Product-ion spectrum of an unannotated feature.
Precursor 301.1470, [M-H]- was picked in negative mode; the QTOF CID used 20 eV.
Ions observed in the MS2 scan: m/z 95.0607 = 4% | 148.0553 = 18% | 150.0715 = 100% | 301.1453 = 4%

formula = C16H19FN4O
smiles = Cn1nccc1CCNC(=O)NC1CC1c1cccc(F)c1
name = 3-[(1R,2S)-2-(3-fluorophenyl)cyclopropyl]-1-[2-(1-methyl-1H-pyrazol-5-yl)ethyl]urea
